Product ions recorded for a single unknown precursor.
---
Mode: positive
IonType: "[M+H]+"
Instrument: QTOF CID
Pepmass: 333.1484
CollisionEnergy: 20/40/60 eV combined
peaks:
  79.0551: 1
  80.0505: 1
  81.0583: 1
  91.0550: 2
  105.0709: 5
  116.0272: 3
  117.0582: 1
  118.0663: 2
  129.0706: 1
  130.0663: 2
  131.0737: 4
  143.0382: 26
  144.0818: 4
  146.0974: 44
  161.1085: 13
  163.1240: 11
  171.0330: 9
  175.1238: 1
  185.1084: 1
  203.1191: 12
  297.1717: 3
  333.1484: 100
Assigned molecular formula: C17H21ClN4O. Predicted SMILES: Cc1nn(CC(=O)NCc2ccc3c(n2)CCCC3)c(C)c1Cl.
